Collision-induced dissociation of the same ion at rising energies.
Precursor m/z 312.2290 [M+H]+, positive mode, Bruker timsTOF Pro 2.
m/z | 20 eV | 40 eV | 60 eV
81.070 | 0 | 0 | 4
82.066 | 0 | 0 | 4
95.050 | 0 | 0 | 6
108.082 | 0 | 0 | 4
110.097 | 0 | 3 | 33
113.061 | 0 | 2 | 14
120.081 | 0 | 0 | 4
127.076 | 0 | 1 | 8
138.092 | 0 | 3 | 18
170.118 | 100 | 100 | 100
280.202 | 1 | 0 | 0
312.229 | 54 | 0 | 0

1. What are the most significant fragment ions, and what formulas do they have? 170.118 C9H16NO2+, 138.092 C8H12NO+, 113.061 C6H9O2+, 110.097 C7H12N+
2. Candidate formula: C16H29N3O3
3. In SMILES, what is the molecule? C1CC(C(=O)OC)CCN1C(C)C(=O)N1CCN(CC)CC1
